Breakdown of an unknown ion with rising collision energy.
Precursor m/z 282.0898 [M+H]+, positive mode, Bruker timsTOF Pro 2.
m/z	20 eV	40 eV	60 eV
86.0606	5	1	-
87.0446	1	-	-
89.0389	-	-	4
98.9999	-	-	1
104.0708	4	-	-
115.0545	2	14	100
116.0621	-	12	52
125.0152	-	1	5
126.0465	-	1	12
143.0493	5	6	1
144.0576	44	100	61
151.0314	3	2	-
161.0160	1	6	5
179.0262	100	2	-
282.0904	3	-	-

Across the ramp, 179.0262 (C10H8ClO+) is the base peak at the low end and 115.0545 (C9H7+) at the high end.
Question: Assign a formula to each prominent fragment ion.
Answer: 179.0262 C10H8ClO+, 126.0465 C10H6+, 116.0621 C9H8+, 115.0545 C9H7+
Question: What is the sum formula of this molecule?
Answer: C14H16ClNO3
Question: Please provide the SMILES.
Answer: O=C(O)CCCNC(=O)C1CC1c1ccccc1Cl
Question: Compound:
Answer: 4-{[2-(2-chlorophenyl)cyclopropyl]formamido}butanoic acid
